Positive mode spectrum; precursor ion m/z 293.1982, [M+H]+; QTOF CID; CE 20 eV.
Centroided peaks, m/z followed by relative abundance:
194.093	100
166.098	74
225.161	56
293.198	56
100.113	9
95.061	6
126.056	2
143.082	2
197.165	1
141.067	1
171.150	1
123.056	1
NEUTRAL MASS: 292.1899
PRECURSOR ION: C15H25N4O2+
FORMULA: C15H24N4O2
RDBE: 6
GROUPS: amide, pyrrolidine, pyrazole
SMILES: CC(C(=O)N(C)CC(=O)N1CCCC1(C)C)n1cccn1
